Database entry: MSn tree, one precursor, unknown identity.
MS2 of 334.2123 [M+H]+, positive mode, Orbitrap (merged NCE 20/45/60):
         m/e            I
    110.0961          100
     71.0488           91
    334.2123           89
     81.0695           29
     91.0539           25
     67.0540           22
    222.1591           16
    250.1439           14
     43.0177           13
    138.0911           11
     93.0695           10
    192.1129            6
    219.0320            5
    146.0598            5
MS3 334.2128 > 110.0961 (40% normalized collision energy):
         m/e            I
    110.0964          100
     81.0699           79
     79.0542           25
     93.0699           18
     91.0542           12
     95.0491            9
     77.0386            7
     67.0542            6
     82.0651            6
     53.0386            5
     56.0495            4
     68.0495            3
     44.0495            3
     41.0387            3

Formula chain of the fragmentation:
C18H28N3O3+ -(C11H16N2O3)-> C7H12N+
Top-ranked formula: C18H27N3O3. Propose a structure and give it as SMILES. CC(C)c1noc(C23CCCC2CN(CC2(CC(=O)O)CC2)C3)n1.
